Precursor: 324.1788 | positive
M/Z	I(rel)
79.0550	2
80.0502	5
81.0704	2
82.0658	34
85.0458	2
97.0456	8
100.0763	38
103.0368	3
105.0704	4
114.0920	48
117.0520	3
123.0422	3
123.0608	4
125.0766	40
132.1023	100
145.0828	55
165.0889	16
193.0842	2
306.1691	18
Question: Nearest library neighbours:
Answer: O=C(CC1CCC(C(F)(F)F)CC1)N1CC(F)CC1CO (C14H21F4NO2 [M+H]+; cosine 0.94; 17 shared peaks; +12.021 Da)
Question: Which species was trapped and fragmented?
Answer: [M+H]+
Question: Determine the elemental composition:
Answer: C15H24F3NO3
Question: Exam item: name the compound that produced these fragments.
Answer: 1-[(2S,4S)-2-(hydroxymethyl)-4-methoxypyrrolidin-1-yl]-2-[4-(trifluoromethyl)cyclohexyl]ethan-1-one
Question: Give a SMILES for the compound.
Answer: COC1CC(CO)N(C(=O)CC2CCC(C(F)(F)F)CC2)C1
Question: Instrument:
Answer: Bruker timsTOF Pro 2
Question: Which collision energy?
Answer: 40 eV
Question: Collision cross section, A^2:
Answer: 171.4
